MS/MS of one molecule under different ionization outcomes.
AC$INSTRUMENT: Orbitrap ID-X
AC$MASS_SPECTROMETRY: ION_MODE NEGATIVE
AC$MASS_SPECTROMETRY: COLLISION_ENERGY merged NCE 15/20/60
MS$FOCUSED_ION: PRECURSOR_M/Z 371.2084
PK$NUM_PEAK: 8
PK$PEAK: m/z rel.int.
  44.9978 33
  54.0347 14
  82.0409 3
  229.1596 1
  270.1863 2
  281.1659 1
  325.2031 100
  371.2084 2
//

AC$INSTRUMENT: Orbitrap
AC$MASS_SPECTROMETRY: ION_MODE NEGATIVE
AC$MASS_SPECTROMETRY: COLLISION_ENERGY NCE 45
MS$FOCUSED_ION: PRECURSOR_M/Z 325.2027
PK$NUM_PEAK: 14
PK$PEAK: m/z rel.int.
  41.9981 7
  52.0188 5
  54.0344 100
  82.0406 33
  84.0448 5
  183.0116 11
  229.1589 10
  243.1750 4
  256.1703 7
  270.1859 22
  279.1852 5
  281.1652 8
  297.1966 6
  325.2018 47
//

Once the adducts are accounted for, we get 326.2102 from 371.2084 as [M+HCOO]-; 326.2100 from 325.2027 as [M-H]-.
formula	C19H26N4O
fragments	from the [M+HCOO]- precursor, 325.2031 C19H25N4O-, 82.0409 C3H4N3-
smiles	Cn1nncc1CNC(=O)c1ccc2c(c1)C(C)(C)CCC2(C)C
